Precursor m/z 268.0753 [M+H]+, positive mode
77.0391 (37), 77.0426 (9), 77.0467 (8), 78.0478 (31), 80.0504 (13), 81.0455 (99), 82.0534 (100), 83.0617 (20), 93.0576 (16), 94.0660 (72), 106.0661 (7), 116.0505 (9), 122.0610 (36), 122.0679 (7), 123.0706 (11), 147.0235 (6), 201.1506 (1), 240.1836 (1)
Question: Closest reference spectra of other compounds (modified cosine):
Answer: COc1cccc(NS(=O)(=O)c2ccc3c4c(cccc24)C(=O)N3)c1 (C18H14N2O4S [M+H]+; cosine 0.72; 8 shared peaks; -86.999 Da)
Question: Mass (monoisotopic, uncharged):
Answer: 267.0678
Question: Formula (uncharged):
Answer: C11H13N3O3S
Question: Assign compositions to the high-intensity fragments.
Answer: 94.0660 C6H8N+, 82.0534 C4H6N2+, 81.0455 C4H5N2+
Question: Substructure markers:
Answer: 77.0391 = phenyl
Question: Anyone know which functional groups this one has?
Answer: phenol, aniline nitrogen, sulfonamide, benzene ring, pyrazole
Question: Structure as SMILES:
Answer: c1cc(C)c(O)c(NS(=O)(=O)c2cnn(C)c2)c1
Question: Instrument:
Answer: Bruker timsTOF Pro 2
Question: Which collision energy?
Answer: 60 eV
Question: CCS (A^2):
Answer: 160.7
